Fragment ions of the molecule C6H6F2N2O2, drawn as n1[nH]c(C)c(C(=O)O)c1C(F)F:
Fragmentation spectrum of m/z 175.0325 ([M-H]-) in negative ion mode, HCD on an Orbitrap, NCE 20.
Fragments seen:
m/z	63.0236	79.0187	107.0136	111.0363	131.0425	135.0199	155.0262	175.0324
rel. int.	21	2	7	8	100	43	67	4
